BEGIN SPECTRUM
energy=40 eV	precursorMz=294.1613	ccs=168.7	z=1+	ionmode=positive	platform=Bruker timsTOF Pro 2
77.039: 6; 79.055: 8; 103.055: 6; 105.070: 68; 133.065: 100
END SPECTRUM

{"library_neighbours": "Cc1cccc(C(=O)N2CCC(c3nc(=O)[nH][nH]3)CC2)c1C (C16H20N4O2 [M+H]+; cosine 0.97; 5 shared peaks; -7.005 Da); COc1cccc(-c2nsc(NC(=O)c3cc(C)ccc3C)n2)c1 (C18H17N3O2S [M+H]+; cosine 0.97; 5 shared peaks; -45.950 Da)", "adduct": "[M+H]+", "formula": "C18H19N3O", "fragments": "133.065 C9H9O+; 105.070 C8H9+; 103.055 C8H7+; 77.039 C6H5+", "smiles": "Cc1ccc(C(=O)N(CCC#N)Cc2ccccn2)c(C)c1"}
